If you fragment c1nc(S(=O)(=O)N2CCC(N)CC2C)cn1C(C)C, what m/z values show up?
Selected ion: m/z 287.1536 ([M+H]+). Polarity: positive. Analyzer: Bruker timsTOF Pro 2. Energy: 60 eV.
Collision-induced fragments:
(173.0387) 159 = C6H9N2O2S+; (130.9915) 1000 = C3H3N2O2S+; (114.9968) 105 = C3H3N2OS+; (109.0765) 229 = C6H9N2+; (96.0813) 216 = C6H10N+; (87.0014) 303 = C2H3N2S+; (82.0654) 351 = C5H8N+; (81.0569) 76 = C5H7N+
